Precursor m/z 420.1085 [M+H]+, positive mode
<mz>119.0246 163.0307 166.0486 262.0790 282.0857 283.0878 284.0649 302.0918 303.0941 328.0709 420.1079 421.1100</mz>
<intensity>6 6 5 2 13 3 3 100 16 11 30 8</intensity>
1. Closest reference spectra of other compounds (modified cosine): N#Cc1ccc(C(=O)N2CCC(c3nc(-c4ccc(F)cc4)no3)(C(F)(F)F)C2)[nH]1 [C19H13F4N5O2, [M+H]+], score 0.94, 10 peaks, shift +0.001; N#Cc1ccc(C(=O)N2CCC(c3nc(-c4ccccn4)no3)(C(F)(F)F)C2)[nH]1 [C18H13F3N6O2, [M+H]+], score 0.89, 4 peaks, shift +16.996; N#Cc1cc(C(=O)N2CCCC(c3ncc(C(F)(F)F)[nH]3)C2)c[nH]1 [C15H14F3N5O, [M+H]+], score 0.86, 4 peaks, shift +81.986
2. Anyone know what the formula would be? C19H13F4N5O2
3. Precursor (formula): C19H14F4N5O2+
4. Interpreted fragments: 328.0709 C14H10F4N3O2+; 166.0486 C6H7F3NO+; 163.0307 C8H4FN2O+
5. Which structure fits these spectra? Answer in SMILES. N#Cc1ccc(C(=O)N2CCC(c3nc(-c4cccc(F)c4)no3)(C(F)(F)F)C2)[nH]1
6. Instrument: Bruker timsTOF Pro 2
7. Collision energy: 20 eV
8. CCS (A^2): 189.0
